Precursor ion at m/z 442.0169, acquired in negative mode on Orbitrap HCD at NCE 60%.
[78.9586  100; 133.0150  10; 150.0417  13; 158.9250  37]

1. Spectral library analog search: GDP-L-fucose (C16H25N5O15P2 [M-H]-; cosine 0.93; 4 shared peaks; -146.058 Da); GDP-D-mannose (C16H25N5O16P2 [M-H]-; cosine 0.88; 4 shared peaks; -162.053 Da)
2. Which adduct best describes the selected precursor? [M-H]-
3. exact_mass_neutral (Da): 443.0243
4. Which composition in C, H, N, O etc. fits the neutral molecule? C10H15N5O11P2
5. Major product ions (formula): 158.9250 HO6P2-; 150.0417 C5H4N5O-; 133.0150 C5HN4O-; 78.9586 O3P-
6. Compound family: Nucleosides, nucleotides, and analogues > Purine nucleotides > Purine ribonucleotides
7. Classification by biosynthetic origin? Carbohydrates; Nucleosides; Purine nucleos(t)ides
8. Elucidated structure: c12ncn(C3OC(COP(=O)(O)OP(=O)(O)O)C(O)C3O)c1[nH]c(N)nc2=O
9. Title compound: Guanosine Diphosphate
10. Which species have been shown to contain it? Homo sapiens
